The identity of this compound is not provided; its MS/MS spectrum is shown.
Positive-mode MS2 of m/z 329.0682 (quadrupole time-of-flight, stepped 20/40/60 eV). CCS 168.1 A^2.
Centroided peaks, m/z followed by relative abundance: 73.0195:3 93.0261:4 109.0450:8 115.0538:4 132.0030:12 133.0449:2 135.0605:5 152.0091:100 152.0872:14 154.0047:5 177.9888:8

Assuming [M+H]+, subtracting the adduct gives 329.0682 - 1.0073 = 328.0609 Da for the neutral.
Candidate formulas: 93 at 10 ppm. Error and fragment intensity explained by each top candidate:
C13H11F3N4OS +1.1 ppm, 100%
C10H12F4N4O2S -2.4 ppm, 100%
C12H10F2N4O5 -3.1 ppm, 100%
C10H9F5N4O3 +4.4 ppm, 100%
No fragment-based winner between C13H11F3N4OS and C12H10F2N4O5; C13H11F3N4OS is assigned (+1.1 ppm, RDBE 9).
Working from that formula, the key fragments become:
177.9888 C4H2F2N3OS+, loss of C9H10FN
152.0872 C9H11FN+, loss of C4HF2N3OS
152.0091 C3H4F2N3S+, loss of C10H8FNO
132.0030 C3H3FN3S+, loss of C10H9F2NO
109.0450 C7H6F+, loss of C6H6F2N4OS; fluorobenzyl
Interpreted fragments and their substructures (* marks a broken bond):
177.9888 *C(=O)Nc1nnc(C(F)F)s1
152.0872 *NC1CC1c1ccc(F)cc1
152.0091 *Nc1nnc(C(F)F)s1
109.0450 *C(*)c1ccc(F)cc1
Taken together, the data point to C1(c2ccc(F)cc2)CC1NC(=O)Nc1nnc(C(F)F)s1 (C13H11F3N4OS).
